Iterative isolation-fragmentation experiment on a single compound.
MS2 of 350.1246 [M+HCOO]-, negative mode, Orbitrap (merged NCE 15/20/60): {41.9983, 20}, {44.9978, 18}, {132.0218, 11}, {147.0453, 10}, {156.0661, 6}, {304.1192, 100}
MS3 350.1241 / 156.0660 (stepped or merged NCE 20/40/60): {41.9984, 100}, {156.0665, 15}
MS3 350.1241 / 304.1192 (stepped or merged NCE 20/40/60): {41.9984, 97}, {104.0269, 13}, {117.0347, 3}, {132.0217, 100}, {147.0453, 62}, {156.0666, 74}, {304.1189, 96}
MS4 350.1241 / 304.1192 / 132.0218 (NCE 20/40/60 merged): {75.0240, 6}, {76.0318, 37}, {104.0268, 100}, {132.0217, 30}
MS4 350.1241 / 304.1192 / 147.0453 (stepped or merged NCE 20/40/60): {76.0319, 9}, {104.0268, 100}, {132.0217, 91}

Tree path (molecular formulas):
C17H20NO7-, minus C10H10O4 gives C7H10NO3-
C17H20NO7-, minus CH2O2 gives C16H18NO5-, minus C8H14NO3 gives C8H4O2-
C17H20NO7-, minus CH2O2 gives C16H18NO5-, minus C7H11NO3 gives C9H7O2-
Top-ranked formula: C16H19NO5. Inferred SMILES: COc1cccc2cc(C(=O)NCC3(O)CCOCC3)oc12.
